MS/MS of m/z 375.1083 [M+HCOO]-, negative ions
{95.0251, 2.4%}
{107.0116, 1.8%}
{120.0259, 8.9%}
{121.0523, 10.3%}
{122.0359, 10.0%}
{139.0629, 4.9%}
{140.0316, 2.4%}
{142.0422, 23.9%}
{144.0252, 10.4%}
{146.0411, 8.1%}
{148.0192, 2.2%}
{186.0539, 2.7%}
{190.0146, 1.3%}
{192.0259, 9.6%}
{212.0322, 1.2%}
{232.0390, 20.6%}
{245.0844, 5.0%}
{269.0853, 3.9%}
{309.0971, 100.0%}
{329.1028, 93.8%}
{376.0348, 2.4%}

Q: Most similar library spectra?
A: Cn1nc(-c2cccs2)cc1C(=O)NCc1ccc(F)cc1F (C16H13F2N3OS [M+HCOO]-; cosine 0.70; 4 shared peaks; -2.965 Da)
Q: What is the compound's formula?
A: C14H14F4N4O
Q: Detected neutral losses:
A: CH2O2 (formic acid from the adduct) to 329.1028
Q: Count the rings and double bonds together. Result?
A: 8
Q: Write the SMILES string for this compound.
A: FC(F)(F)CC(NC(=O)Nc1cnn(C)c1)c1ccc(F)cc1
Q: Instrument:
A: Bruker timsTOF Pro 2
Q: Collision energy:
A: 20/40/60 eV combined
Q: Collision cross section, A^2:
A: 249.0
